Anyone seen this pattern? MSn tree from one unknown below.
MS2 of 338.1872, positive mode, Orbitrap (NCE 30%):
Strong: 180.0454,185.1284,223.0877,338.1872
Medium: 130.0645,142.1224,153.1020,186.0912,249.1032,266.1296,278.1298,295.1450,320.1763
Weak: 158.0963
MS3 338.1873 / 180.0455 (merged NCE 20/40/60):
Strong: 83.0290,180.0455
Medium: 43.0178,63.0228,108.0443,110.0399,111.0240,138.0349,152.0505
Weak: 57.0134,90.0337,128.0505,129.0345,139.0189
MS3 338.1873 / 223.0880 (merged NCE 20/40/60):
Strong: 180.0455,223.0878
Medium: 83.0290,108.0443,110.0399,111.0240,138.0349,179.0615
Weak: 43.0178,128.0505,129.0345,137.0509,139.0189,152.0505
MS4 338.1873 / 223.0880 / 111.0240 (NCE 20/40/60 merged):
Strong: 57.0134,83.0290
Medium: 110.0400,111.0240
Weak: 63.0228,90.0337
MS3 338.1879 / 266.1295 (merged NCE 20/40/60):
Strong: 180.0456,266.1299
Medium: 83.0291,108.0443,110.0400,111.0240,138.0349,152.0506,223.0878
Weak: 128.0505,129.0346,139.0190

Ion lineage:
C17H25FN3O3+, minus C8H18N2O gives C9H7FNO2+
C17H25FN3O3+, minus C6H13NO gives C11H12FN2O2+
C17H25FN3O3+, minus C4H8O gives C13H17FN3O2+
Ion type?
[M+H]+
What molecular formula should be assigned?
C17H24FN3O3
Can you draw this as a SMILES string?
CCC(CO)N1CCN(C(=O)c2cc(NC(C)=O)ccc2F)CC1
